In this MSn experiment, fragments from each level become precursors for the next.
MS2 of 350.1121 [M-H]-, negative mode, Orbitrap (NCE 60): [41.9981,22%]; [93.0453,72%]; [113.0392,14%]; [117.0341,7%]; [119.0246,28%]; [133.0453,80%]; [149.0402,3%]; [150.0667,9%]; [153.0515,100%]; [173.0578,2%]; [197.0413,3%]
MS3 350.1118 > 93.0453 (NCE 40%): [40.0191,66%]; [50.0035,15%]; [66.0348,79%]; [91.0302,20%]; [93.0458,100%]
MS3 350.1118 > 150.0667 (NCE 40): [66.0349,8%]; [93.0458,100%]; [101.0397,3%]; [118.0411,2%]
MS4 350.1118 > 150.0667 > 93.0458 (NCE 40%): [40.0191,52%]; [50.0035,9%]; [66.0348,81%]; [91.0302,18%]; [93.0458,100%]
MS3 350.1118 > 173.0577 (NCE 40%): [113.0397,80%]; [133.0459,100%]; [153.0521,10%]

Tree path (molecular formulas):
C17H15F3N3O2- -(C12H10F3NO2)-> C5H5N2-
C17H15F3N3O2- -(C10H7F3O)-> C7H8N3O- -(C2H3NO)-> C5H5N2-
C17H15F3N3O2- -(C8H7N3O2)-> C9H8F3-
formula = C17H16F3N3O2
smiles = CNC(=O)c1ccc(NC(=O)C(C)c2ccc(C(F)(F)F)cc2)nc1
